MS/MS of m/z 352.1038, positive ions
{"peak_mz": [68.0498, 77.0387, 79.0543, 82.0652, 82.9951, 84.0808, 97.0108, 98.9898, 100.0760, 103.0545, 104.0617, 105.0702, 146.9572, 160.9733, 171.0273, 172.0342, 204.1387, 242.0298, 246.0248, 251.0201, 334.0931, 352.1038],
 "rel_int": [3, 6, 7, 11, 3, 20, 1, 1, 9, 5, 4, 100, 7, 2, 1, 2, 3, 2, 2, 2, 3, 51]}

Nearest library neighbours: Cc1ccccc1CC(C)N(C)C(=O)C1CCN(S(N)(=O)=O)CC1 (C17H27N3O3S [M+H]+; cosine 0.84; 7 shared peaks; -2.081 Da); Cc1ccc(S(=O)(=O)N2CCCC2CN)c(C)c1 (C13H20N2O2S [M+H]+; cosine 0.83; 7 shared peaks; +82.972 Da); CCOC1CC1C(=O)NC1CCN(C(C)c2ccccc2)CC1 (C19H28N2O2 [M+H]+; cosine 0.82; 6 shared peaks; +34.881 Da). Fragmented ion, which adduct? [M+H]+. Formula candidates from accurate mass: C17H21NO3S2 (+0.7 ppm), C19H20Cl2FN (+2.4 ppm), C18H14FN5S (+3.2 ppm), C15H10FN9O (-7.7 ppm); 92 CHNOPSFCl formulas within 10 ppm. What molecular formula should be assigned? C17H21NO3S2. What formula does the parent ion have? C17H22NO3S2+. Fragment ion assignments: 105.0702 C8H9+; 100.0760 C5H10NO+; 84.0808 C5H10N+; 82.0652 C5H8N+; 79.0543 C6H7+. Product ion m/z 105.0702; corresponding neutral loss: C9H13NO3S2. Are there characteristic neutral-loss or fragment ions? 84.0808 = tetrahydropyridinium (piperidine type); 77.0387 = phenyl. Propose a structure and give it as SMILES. Cc1ccccc1COC1CCN(S(=O)(=O)c2ccsc2)CC1. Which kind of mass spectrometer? Bruker timsTOF Pro 2. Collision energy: 20/40/60 eV combined. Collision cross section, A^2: 176.6.
